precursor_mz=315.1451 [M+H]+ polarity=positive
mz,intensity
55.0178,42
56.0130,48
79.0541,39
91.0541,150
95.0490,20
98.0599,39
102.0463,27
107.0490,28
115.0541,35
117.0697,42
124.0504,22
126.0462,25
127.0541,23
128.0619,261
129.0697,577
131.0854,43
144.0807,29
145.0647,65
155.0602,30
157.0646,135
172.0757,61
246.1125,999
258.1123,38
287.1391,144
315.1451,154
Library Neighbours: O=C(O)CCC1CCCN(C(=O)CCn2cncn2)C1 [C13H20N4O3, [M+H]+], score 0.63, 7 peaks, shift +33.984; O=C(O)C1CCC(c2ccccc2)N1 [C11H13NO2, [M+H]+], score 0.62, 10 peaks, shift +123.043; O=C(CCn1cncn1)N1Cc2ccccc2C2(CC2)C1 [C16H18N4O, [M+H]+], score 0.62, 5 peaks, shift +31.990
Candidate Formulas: C16H18N4O3 (-0.2 ppm), C14H20F2N4S (+0.5 ppm), C10H19N8O2P (+3.1 ppm); 21 CHNOPSFCl formulas within 5 ppm
Formula: C16H18N4O3
Smiles: O=C(O)C1CN(C(=O)CCn2ccnn2)CC1c1ccccc1
Instrument: Orbitrap ID-X, MSn scans merged into one pseudo-MS2
Collision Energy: stepped or merged NCE 15/20/30/40/60
